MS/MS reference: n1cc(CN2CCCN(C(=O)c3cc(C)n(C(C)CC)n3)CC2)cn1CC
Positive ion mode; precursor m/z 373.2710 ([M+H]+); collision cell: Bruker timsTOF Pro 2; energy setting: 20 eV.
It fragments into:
strong (>30%): 109.0768 [C6H9N2+] 263.1872 [C14H23N4O+] 373.2722 [C20H33N6O+]
medium (5-30%): 277.2036 [C15H25N4O+]
weak (<5%): 81.0460 [C4H5N2+] 208.1450 [C11H18N3O+] 273.1717
CCS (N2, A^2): 193.1
